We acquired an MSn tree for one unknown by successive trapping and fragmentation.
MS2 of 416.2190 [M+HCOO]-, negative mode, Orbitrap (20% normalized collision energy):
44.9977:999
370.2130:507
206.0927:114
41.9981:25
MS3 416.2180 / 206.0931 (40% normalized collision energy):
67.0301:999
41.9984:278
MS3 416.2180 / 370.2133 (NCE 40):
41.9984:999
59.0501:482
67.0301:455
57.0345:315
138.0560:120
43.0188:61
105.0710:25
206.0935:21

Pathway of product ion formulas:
C22H30N3O5-, minus C12H18O3 gives C10H12N3O2-
C22H30N3O5-, minus CH2O2 gives C21H28N3O3-
Which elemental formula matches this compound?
C21H29N3O3
Structural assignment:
CC(C)OCc1ccccc1CC(=O)NC1CC(Cn2cccn2)CC1O
